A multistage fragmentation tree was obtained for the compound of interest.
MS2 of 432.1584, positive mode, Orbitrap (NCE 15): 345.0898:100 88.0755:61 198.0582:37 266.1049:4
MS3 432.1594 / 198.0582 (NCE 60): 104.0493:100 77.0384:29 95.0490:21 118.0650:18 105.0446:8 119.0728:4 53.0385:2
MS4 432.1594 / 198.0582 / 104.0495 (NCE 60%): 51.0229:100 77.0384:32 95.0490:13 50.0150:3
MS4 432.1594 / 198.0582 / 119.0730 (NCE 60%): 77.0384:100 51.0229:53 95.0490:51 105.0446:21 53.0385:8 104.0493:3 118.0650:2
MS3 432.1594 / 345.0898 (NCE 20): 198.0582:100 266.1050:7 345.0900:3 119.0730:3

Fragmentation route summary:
C21H26N3O5S+, minus C12H14N2O3 gives C9H12NO2S+, minus C2H6O2S gives C7H6N+
C21H26N3O5S+, minus C12H14N2O3 gives C9H12NO2S+, minus CH3O2S gives C8H9N+
C21H26N3O5S+, minus C4H9NO gives C17H17N2O4S+
Adduct	[M+H]+
Formula	C21H25N3O5S
Smiles	c1(N(C(C)C(=O)Nc2ccccc2C(=O)N2CCOCC2)S(C)(=O)=O)ccccc1
